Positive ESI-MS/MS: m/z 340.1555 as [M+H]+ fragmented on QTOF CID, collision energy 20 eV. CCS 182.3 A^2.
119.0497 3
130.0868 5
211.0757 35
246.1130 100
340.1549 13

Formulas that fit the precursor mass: C10H22FN7O3S (-2.0 ppm), C20H21NO4 (+3.4 ppm), C12H22F5NO4 (+3.9 ppm), C10H19F2N7O4 (+4.6 ppm), C14H26FNO5S (-9.9 ppm); 47 CHNOPSFCl formulas within 10 ppm
Which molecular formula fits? C20H21NO4
Which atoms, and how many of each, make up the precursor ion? C20H22NO4+
Key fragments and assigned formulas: 246.1130 C14H16NO3+; 211.0757 C14H11O2+; 130.0868 C6H12NO2+
SMILES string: O=C(O)C1CCN(C(=O)c2ccccc2COc2ccccc2)CC1
